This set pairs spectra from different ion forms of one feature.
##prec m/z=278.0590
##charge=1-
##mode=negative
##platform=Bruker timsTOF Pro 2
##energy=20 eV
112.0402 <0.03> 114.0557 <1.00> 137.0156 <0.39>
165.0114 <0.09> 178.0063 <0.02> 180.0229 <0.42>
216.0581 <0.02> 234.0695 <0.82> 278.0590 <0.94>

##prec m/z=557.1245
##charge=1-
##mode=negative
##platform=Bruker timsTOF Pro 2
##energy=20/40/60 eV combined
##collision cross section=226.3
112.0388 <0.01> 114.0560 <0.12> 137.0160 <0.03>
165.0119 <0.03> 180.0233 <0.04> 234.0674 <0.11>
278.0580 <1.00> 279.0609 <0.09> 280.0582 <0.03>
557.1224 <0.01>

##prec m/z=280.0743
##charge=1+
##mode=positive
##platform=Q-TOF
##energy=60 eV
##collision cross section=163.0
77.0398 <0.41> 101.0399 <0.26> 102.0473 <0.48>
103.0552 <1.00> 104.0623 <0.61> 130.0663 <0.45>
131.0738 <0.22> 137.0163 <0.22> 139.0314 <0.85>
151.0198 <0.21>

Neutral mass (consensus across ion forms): 279.0663 from 278.0590 as [M-H]-; 279.0659 from 557.1245 as [2M-H]-; 279.0670 from 280.0743 as [M+H]+
{"formula": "C14H14ClNO3", "fragments": "from the [M-H]- precursor, 234.0695 C13H13ClNO-; 180.0229 C9H7ClNO-; 165.0114 C9H6ClO-; 137.0156 C8H6Cl-; 114.0557 C5H8NO2-", "smiles": "O=C(O)C1CCN(C(=O)C2Cc3ccc(Cl)cc32)C1"}
